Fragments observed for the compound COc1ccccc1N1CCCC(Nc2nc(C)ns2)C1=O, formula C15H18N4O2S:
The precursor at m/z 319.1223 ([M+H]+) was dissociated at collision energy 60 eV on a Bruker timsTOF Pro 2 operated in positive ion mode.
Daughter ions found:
133.0526, int 100
160.0762, int 43 = C10H10NO+
176.1074, int 29 = C11H14NO+
161.0837, int 23
120.0446, int 17 = C7H6NO+
105.0575, int 16 = C7H7N+
100.0217, int 11
78.0339, int 11 = C5H4N+
146.0603, int 10 = C9H8NO+
95.0604, int 10 = C5H7N2+
104.0497, int 7 = C7H6N+
94.0526, int 6 = C5H6N2+
Collision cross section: 172.2
